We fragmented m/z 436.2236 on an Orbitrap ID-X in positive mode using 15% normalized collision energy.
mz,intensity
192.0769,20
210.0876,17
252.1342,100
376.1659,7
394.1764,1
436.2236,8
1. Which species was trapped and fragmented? [M+H]+
2. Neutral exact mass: 435.2158
3. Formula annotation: C25H29N3O4
4. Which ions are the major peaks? 252.1342 C12H18N3O3+, 210.0876 C9H12N3O3+, 192.0769 C9H10N3O2+
5. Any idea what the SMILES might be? CC(C)OCCCN1CC2=C(C1=O)C(c1ccc(OCc3ccccc3)cc1)NC(=O)N2
